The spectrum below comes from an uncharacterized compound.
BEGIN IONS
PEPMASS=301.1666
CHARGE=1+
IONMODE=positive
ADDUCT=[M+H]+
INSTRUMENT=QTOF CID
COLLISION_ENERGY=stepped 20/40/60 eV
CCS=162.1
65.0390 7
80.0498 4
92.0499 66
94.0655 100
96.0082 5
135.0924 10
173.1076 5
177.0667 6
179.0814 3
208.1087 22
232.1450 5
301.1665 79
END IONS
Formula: C16H20N4O2
Groups: amide; tertiary amine; pyridine; pyrrolidine
Smiles: c1(C(=O)N2CCC(CN(C)Cc3cccnc3)C2)ccon1
